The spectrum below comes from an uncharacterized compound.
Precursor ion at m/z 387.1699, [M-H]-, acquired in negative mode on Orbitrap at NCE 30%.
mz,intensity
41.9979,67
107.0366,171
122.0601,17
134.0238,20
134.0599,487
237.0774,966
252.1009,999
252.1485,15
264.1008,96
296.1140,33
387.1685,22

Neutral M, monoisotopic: 388.1787. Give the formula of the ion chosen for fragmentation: C24H23N2O3-. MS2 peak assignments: 264.1008 C17H14NO2-; 252.1009 C16H14NO2-; 237.0774 C15H11NO2-; 134.0599 C8H8NO-; 107.0366 C6H5NO-. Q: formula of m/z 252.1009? C16H14NO2-. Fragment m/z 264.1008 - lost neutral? C7H9NO. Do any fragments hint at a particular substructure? 41.9979 = cyanate. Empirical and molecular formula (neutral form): C24H24N2O3. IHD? 14. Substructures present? amide, methoxy, benzene ring. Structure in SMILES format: c1ccccc1CC(NC(=O)c1ccc(C)cc1)C(=O)Nc1ccc(OC)cc1.
